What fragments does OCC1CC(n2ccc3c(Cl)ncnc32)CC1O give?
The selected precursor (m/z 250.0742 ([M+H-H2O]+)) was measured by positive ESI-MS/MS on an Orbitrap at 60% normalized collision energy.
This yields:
79.054 100 C6H7+
95.049 23 C6H7O+
123.044 76
136.050 49
139.006 36
154.016 37 C6H5ClN3+
157.017 37
175.028 32
